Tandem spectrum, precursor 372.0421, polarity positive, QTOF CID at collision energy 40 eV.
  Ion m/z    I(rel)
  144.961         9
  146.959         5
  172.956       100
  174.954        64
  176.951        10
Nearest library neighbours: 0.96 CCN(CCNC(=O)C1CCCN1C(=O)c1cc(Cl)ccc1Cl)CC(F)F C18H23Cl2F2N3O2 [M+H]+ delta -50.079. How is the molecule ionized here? [M+H]+. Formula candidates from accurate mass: C17H11Cl2N5O (+2.0 ppm), C16H13F3NO2PS (-2.3 ppm), C9H11F6N3O4S (-7.1 ppm), C11H9F4N3O7 (-7.7 ppm); 161 CHNOPSFCl formulas within 10 ppm. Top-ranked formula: C17H11Cl2N5O. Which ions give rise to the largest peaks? 172.956 C7H3Cl2O+; 144.961 C6H3Cl2+. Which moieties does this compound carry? amide, nitrile, benzene ring, aryl chloride. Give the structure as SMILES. Cc1nc(NC(=O)c2ccc(Cl)cc2Cl)n(-c2ccc(C#N)cc2)n1.
